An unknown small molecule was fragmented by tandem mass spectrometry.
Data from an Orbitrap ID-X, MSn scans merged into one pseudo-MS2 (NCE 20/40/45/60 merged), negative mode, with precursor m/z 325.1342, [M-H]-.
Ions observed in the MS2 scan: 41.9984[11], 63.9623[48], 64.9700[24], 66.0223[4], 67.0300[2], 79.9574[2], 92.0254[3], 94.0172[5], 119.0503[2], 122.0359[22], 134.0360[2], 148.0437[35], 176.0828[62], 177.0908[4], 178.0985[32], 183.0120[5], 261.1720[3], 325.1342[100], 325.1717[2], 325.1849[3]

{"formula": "C14H22N4O3S", "smiles": "O=C(c1cn[nH]c1)N1CCC(S(=O)(=O)N2CCCCC2)CC1"}
